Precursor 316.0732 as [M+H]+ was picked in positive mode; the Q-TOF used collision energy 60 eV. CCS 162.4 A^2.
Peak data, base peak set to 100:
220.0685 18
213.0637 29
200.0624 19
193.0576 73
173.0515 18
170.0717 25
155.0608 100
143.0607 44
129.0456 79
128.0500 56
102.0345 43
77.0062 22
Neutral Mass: 315.0653
Precursor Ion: C13H13F3N3OS+
Fragments: 170.0717 C10H8N3+; 155.0608 C10H7N2+; 77.0062 C2H5OS+
Formula: C13H12F3N3OS
Rdbe: 8
Groups: aniline nitrogen, benzene ring, pyrimidine, trifluoromethyl
Smiles: O=S1CCN(c2nc(C(F)(F)F)nc3ccccc23)CC1
Name: 4-[2-(trifluoromethyl)quinazolin-4-yl]-1lambda4-thiomorpholin-1-one
